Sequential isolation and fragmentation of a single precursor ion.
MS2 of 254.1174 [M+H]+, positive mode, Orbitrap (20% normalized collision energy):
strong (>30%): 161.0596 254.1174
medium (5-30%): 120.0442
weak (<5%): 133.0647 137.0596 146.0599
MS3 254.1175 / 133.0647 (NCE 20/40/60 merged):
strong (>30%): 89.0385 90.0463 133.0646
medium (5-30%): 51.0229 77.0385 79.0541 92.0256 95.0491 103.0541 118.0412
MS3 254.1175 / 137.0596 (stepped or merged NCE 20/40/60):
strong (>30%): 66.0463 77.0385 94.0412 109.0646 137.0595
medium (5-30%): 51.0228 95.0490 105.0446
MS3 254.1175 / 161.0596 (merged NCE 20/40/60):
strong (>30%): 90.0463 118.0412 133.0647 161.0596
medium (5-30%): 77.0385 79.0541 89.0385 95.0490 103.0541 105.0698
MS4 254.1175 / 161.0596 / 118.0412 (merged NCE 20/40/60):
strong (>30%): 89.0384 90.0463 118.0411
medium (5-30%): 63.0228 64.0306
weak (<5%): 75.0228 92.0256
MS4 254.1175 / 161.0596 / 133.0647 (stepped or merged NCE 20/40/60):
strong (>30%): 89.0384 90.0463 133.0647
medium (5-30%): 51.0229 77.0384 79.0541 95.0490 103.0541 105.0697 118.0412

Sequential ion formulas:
C16H16NO2+, minus C7H7NO gives C9H9O+
C16H16NO2+, minus C6H7N gives C10H9O2+, minus C2H3O gives C8H6O+
C16H16NO2+, minus C6H7N gives C10H9O2+, minus CO gives C9H9O+
formula: C16H15NO2
smiles: COc1ccc(C=CC(=O)c2ccc(N)cc2)cc1
